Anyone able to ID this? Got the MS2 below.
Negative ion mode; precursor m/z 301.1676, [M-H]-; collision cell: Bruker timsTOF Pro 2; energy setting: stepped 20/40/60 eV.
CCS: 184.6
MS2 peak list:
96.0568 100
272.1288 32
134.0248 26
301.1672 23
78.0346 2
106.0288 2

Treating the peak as [M-H]- leaves a neutral of 301.1676 + 1.0073 = 302.1749 Da.
Mass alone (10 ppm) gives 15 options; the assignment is C16H22N4O2, error +2.0 ppm, RDBE 8.
Product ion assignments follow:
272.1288 C14H16N4O2-, loss of C2H5
134.0248 C7H4NO2-, loss of C9H17N3
96.0568 C4H6N3-, loss of C12H15NO2
Which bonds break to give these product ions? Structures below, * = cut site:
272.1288 *Oc1ccc(NC(=O)CC(C)n2nc(C)nc2C)cc1
134.0248 *Oc1ccc(NC(*)=O)cc1
96.0568 *n1nc(C)nc1C
The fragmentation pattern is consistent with CCOc1ccc(NC(=O)CC(C)n2nc(C)nc2C)cc1, formula C16H22N4O2.
No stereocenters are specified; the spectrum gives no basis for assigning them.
